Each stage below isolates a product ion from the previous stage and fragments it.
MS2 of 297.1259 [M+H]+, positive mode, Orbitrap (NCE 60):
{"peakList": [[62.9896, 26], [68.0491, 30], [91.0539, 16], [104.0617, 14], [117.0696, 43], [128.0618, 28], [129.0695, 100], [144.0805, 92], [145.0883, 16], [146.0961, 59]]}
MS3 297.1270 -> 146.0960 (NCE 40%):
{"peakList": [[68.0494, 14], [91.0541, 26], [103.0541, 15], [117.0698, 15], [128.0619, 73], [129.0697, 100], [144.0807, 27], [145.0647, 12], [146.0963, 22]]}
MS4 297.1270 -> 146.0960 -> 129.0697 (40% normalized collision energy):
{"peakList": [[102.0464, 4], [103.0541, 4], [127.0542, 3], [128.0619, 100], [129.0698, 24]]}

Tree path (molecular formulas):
C14H21N2O3S+ -(C4H9NO3S)-> C10H12N+ -(H3N)-> C10H9+
Q: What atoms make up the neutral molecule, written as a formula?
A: C14H20N2O3S
Q: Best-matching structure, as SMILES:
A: CC(C(=O)N1CC(N)C(c2ccccc2)C1)S(C)(=O)=O
